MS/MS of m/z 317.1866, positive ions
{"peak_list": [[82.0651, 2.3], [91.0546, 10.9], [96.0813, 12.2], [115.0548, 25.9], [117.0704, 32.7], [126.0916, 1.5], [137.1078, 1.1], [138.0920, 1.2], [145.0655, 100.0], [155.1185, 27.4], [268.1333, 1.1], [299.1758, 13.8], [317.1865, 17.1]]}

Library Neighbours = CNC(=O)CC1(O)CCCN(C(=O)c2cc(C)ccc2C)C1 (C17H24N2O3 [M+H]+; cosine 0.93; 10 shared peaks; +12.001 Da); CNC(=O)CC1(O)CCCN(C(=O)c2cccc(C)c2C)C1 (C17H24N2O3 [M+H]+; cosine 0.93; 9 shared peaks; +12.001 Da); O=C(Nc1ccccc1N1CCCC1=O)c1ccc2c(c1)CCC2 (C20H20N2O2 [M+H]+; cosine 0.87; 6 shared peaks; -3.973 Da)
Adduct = [M+H]+
Candidate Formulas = C18H24N2O3 (+2.0 ppm), C12H26F2N2O5 (-5.2 ppm), C13H24F4N2O2 (+6.1 ppm), C11H21FN8O2 (+6.9 ppm), C13H22F2N6O (-9.5 ppm); 24 CHNOPSFCl formulas within 10 ppm
Formula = C18H24N2O3
Fragments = 155.1185 C8H15N2O+; 145.0655 C10H9O+; 117.0704 C9H9+
Smiles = CNC(=O)CC1(O)CCCN(C(=O)c2ccc3c(c2)CCC3)C1
Instrument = Bruker timsTOF Pro 2
Collision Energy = 20/40/60 eV combined
Ccs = 177.5
